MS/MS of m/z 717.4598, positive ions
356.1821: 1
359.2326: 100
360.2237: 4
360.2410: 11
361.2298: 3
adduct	[2M+H]+
formula	C21H30N2O3
fragments	359.2326 C21H31N2O3+
instrument	Bruker timsTOF Pro 2
collision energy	20 eV
ccs	267.7
